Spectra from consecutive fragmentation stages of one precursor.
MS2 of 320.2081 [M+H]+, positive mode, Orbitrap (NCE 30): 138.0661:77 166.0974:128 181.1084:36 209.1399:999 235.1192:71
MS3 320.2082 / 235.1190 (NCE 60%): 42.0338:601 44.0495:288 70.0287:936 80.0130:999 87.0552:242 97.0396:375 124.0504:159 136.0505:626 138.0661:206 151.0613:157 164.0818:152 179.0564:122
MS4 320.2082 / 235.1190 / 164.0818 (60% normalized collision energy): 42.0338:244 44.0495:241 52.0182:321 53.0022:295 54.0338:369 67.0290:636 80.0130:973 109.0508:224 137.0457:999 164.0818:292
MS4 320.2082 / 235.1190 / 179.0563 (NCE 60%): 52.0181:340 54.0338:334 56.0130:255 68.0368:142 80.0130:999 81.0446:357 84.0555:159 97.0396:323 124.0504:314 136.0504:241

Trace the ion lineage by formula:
C16H26N5O2+, minus C5H11N gives C11H15N4O2+, minus C3H5NO gives C8H10N3O+
C16H26N5O2+, minus C5H11N gives C11H15N4O2+, minus C4H8 gives C7H7N4O2+
- Provide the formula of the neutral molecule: C16H25N5O2
- Suggested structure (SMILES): CCOc1ccc(N2CCN(C(=O)NC3CCCC3)CC2)nn1
